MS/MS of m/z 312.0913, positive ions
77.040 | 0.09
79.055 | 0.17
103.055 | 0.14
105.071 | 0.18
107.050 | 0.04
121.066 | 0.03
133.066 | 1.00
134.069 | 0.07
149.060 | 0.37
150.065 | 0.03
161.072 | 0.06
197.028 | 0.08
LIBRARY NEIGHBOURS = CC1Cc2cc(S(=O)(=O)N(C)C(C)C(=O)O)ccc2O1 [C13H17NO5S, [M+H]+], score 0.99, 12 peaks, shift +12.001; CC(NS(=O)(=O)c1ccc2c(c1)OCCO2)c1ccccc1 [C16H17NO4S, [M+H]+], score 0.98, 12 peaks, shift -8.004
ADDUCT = [M+H]+
CANDIDATE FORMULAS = C13H15FN3O3P (+1.7 ppm), C14H17NO5S (+4.1 ppm), C10H8F3N9 (-4.7 ppm), C10H19FN3O3PS (-9.2 ppm); 52 CHNOPSFCl formulas within 10 ppm
FORMULA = C14H17NO5S
FRAGMENTS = 197.028 C9H9O3S+, 133.066 C9H9O+, 121.066 C8H9O+, 107.050 C7H7O+, 105.071 C8H9+, 103.055 C8H7+, 79.055 C6H7+, 77.040 C6H5+
DIAGNOSTIC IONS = 77.040 = phenyl
RDBE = 7
SMILES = CC1Cc2cc(S(=O)(=O)NC3CC(C(=O)O)C3)ccc2O1
INSTRUMENT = Bruker timsTOF Pro 2
COLLISION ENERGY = 40 eV
CCS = 247.7
